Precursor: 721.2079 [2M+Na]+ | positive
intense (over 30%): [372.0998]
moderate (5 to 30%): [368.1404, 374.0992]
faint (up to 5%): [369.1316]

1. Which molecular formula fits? C16H19N3O4S
2. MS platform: Bruker timsTOF Pro 2
3. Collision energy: stepped 20/40/60 eV
4. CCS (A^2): 262.6
